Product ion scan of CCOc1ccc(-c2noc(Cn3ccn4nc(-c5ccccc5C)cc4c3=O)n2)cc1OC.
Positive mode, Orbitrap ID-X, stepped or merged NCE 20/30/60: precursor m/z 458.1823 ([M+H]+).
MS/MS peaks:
mz, RA
208.0868, 0.07
226.0974, 0.13
238.0981, 1.00
266.0926, 0.64
458.1832, 0.11
